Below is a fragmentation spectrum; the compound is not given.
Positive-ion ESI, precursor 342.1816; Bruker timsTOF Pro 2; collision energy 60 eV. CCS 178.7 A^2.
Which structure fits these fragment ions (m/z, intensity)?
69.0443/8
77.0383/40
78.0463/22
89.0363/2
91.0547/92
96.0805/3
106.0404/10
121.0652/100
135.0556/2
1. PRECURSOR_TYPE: [M+H-H2O]+
2. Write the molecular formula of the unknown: C19H25N3O4
3. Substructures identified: amide, alcohol, methoxy, benzene ring, pyrazole
4. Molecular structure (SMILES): COc1cccc(COCC(=O)NC2CC(Cn3cccn3)CC2O)c1
